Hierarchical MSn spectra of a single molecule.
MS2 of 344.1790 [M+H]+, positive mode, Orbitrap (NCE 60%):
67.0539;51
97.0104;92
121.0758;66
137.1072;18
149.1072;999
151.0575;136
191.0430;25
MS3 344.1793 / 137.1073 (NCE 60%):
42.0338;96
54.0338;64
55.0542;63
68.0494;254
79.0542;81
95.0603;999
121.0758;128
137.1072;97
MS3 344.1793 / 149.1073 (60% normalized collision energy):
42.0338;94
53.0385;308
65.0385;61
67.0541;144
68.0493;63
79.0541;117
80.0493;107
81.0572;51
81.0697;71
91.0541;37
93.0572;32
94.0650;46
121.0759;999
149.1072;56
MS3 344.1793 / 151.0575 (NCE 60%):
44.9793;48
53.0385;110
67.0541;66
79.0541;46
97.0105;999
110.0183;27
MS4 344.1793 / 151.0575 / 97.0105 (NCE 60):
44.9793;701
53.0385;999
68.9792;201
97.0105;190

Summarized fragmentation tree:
C19H26N3OS+, minus C11H13NOS gives C8H13N2+
C19H26N3OS+, minus C10H13NOS gives C9H13N2+
C19H26N3OS+, minus C10H15N3O gives C9H11S+, minus C4H6 gives C5H5S+
Question: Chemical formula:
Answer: C19H25N3OS
Question: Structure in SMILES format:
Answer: Cn1nc(CNC(=O)C2(c3cccs3)CCCC2)c2c1CCCC2
